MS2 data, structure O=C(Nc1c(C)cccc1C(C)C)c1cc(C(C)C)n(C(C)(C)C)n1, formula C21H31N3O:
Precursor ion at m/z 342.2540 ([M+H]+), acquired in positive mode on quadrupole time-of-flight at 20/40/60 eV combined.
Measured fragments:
137.072 100 C7H9N2O+
286.193 75 C17H24N3O+
244.145 20 C14H18N3O+
122.048 5
342.255 5 C21H32N3O+
108.082 3 C7H10N+
